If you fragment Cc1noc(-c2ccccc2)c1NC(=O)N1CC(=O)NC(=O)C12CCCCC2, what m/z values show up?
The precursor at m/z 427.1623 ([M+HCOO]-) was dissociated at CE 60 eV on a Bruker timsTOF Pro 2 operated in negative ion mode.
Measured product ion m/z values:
104.0497 (int. 32.5) (C7H6N-)
131.0377 (int. 85.9)
160.0358 (int. 34.7)
179.0830 (int. 45.5) (C9H11N2O2-)
185.0351 (int. 63.2) (C10H5N2O2-)
199.0516 (int. 100.0) (C11H7N2O2-)
200.0555 (int. 50.3)
210.0578 (int. 47.8)
Collision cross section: 197.5
